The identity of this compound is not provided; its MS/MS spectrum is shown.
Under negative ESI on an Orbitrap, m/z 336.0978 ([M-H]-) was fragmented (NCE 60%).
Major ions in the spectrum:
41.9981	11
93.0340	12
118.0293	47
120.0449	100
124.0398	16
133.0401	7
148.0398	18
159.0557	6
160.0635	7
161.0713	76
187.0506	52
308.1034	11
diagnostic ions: 41.9981 = cyanate
formula: C18H15N3O4
rdbe: 13
smiles: N1C(=O)CCc2cc(NC(=O)c3ccc4c(c3)OCC(=O)N4)ccc21
